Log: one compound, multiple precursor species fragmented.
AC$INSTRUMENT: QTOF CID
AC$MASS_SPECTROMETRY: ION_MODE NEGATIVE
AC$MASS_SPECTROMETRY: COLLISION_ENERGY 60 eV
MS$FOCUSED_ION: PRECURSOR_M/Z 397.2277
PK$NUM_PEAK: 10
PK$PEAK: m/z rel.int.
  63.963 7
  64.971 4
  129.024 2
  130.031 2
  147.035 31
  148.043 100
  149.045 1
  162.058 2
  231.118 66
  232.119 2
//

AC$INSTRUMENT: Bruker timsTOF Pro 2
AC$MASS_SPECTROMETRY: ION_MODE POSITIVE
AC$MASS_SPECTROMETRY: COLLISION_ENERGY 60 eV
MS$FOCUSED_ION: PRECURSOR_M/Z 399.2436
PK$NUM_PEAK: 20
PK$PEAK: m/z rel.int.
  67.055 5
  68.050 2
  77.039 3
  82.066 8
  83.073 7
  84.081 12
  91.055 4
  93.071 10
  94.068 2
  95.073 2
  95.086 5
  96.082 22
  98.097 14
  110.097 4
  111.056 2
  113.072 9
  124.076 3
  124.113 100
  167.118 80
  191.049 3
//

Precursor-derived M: 398.2350 from 397.2277 as [M-H]-; 398.2363 from 399.2436 as [M+H]+.
Provide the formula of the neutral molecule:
C19H34N4O3S
Product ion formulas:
from the [M-H]- precursor, 148.043 C5H10NO2S-; 64.971 HO2S-; 63.963 O2S-
Assigned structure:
CN1C2CCC1CC(NC(=O)N1CCCC(S(=O)(=O)NC3CCCC3)C1)C2
